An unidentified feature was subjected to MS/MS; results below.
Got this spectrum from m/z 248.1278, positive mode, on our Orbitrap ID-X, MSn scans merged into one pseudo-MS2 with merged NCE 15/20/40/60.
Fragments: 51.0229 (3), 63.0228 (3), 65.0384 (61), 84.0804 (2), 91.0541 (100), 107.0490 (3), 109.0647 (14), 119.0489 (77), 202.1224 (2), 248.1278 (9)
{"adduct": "[M+H]+", "formula": "C14H17NO3", "groups": "carboxylic acid; amide; benzene ring; piperidine", "smiles": "Cc1ccccc1C(=O)N1CCCCC1C(=O)O", "name": "1-(2-METHYLBENZOYL)PIPERIDINE-2-CARBOXYLIC ACID"}
